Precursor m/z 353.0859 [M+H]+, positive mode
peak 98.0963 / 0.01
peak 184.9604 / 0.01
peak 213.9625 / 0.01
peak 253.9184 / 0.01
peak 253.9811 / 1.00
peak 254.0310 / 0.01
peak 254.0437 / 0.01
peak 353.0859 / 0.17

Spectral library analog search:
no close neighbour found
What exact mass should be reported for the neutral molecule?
352.0786
Empirical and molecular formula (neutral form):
C16H21BrN2O2
Identify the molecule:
{2-bromo-4-[(cyclohexylamino)methyl]-6-methoxyphenoxy}acetonitrile
SMILES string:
COc1cc(CNC2CCCCC2)cc(Br)c1OCC#N
MS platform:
Orbitrap ID-X
Energy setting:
20% (normalized)
